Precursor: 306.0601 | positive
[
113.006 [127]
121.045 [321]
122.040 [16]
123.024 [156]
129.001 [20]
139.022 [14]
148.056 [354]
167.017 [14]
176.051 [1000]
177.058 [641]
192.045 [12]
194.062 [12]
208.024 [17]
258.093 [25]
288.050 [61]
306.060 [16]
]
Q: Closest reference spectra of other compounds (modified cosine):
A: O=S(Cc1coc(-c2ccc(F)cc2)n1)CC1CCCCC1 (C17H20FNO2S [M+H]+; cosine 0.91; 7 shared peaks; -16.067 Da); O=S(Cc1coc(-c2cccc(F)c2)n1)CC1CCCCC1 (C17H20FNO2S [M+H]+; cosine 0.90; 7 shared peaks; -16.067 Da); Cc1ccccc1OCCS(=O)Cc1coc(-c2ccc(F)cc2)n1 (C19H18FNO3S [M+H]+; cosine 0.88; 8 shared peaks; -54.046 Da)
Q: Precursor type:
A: [M+H]+
Q: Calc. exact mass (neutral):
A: 305.0522
Q: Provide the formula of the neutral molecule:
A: C15H12FNO3S
Q: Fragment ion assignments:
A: 288.050 C15H11FNO2S+; 176.051 C10H7FNO+; 148.056 C9H7FN+; 113.006 C5H5OS+
Q: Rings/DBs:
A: 10
Q: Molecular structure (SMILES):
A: Cc1occc1S(=O)Cc1coc(-c2ccc(F)cc2)n1
Q: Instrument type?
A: Bruker timsTOF Pro 2
Q: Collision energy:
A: 20 eV
Q: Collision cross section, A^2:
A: 164.3
